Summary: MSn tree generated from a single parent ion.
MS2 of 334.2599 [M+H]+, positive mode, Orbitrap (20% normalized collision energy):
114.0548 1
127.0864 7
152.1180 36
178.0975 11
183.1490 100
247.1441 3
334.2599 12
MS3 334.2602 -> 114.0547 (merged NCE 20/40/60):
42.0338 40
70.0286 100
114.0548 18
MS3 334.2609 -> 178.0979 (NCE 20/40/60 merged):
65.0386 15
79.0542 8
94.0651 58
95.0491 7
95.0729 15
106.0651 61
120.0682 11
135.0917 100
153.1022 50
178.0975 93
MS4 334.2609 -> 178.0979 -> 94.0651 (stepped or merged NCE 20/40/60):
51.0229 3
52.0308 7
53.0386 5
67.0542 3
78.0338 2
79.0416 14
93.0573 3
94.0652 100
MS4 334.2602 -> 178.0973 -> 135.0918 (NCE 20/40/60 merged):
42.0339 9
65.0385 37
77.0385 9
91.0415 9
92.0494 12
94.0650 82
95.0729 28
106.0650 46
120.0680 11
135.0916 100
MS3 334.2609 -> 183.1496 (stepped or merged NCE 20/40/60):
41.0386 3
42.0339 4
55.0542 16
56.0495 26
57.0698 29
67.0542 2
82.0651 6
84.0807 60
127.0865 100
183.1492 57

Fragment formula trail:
C18H32N5O+ -(C9H20N2)-> C9H12N3O+ -(C3H4N2O)-> C6H8N+
C18H32N5O+ -(C9H20N2)-> C9H12N3O+ -(CHNO)-> C8H11N2+
C18H32N5O+ -(C8H13N3)-> C10H19N2O+
1. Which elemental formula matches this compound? C18H31N5O
2. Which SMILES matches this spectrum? c1cc(CNC(=O)NC2CCN(C(C)(C)C)CC2)nc(N(C)C)c1
